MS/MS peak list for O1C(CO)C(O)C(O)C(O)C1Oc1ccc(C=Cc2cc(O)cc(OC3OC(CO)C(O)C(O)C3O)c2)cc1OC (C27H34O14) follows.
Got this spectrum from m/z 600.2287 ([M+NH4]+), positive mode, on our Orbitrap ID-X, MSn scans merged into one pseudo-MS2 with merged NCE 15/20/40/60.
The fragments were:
strong (>30%): 259.0965 [C15H15O4+] 421.1495 [C21H25O9+]
medium (5-30%): 107.0491 [C7H7O+] 135.0442 [C8H7O2+] 152.0620 153.0698 181.0650 199.0758
